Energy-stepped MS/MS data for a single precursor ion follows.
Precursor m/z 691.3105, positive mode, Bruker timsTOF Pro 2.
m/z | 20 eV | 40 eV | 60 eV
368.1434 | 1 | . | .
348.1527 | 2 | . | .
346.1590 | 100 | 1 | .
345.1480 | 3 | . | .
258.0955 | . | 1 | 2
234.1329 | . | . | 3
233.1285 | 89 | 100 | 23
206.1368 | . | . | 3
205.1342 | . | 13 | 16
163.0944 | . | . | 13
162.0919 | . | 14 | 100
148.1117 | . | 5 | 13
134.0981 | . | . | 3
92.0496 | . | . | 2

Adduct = [2M+H]+
Fragments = 233.1285 C13H17N2O2+, 205.1342 C12H17N2O+, 162.0919 C10H12NO+
Formula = C18H23N3O2S
Smiles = CC(C)Nc1cccc(C(=O)N(C)CC(=O)NCc2cccs2)c1
